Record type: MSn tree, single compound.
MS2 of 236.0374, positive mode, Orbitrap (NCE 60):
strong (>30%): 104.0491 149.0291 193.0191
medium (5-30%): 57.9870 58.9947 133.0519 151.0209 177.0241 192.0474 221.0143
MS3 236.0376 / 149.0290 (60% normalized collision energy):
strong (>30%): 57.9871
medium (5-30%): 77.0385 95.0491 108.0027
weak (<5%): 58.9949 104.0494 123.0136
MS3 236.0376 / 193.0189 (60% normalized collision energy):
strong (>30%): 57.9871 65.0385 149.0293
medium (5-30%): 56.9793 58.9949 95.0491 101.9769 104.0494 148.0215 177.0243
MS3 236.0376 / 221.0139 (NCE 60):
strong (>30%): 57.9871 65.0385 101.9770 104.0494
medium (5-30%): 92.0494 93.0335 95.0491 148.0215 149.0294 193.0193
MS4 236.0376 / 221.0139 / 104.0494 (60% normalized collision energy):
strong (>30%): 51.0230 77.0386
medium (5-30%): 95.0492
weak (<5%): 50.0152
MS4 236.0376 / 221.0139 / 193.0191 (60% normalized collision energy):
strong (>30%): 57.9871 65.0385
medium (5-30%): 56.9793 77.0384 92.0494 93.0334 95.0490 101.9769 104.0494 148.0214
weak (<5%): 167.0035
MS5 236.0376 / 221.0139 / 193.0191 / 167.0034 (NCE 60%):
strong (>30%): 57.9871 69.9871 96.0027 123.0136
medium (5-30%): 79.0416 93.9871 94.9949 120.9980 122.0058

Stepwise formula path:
C11H10NO3S+, minus C3H3O3 gives C8H7NS+
C11H10NO3S+, minus C2H3O gives C9H7NO2S+
C11H10NO3S+, minus CH3 gives C10H7NO3S+, minus CO gives C9H7NO2S+, minus C2H2 gives C7H5NO2S+
1. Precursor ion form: [M+H]+
2. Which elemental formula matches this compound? C11H9NO3S
3. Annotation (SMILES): COc1ccc(-c2ncc(C(=O)O)s2)cc1
